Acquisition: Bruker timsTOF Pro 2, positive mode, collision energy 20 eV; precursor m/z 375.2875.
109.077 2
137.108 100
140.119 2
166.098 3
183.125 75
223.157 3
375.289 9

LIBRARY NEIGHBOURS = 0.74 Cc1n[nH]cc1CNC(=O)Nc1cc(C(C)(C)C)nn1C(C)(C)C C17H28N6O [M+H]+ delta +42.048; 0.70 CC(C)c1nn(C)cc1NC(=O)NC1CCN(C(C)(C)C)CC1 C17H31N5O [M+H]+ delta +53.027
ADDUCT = [M+H]+
FORMULA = C20H34N6O
FRAGMENTS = 223.157 C11H19N4O+, 183.125 C8H15N4O+, 137.108 C8H13N2+
SMILES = n1(CC)cc(C(CC)NC(=O)Nc2cc(C(C)(C)C)nn2C(C)(C)C)cn1
